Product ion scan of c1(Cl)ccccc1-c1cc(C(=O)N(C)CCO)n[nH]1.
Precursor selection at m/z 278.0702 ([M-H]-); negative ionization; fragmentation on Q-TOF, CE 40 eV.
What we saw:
strong (>30%): 177.022 [C9H6ClN2-] 197.059 212.083 [C12H10N3O-] 248.059 [C12H11ClN3O-]
medium (5-30%): 66.035 [C4H4N-] 141.046 [C9H5N2-] 203.037 205.018 [C10H6ClN2O-]
Ion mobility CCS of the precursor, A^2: 165.2
